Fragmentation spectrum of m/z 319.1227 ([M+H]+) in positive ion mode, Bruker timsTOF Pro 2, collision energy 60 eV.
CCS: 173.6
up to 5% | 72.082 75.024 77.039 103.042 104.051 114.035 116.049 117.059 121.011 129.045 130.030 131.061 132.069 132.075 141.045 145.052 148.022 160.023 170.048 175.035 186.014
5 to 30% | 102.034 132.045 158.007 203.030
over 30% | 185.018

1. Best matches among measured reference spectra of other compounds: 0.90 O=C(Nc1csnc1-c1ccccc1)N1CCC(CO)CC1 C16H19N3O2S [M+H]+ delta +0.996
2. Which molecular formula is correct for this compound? C15H18N4O2S
3. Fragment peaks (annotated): 203.030 C10H7N2OS+, 185.018 C10H5N2S+, 158.007 C9H4NS+
4. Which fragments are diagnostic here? 77.039 = phenyl, 72.082 = valine immonium
5. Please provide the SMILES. CC(C)C(NC(=O)Nc1csnc1-c1ccccc1)C(N)=O
6. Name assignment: (2S)-3-methyl-2-{[(3-phenyl-1,2-thiazol-4-yl)carbamoyl]amino}butanamide
